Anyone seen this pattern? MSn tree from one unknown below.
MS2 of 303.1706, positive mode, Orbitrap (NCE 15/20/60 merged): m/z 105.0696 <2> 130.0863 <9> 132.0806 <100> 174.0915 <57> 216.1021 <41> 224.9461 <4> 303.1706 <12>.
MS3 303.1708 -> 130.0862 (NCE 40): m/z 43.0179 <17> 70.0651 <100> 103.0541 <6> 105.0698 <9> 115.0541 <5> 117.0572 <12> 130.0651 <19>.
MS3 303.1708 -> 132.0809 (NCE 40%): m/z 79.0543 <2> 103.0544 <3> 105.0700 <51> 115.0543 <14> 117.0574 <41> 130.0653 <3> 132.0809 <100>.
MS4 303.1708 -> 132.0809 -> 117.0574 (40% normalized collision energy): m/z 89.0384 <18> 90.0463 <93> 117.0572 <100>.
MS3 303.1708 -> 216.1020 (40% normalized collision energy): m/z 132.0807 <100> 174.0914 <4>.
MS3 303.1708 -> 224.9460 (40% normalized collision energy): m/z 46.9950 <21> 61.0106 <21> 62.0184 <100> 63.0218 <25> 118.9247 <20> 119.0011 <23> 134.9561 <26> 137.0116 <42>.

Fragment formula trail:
C17H23N2O3+ -(C11H11NO)-> C6H12NO2+
C17H23N2O3+ -(C8H13NO3)-> C9H10N+ -(CH3)-> C8H7N+
C17H23N2O3+ -(C4H9NO)-> C13H14NO2+
Adduct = [M+H]+
Formula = C17H22N2O3
Smiles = CC(=O)N1CCc2ccccc2C1CC(=O)N1CC(C)(O)C1
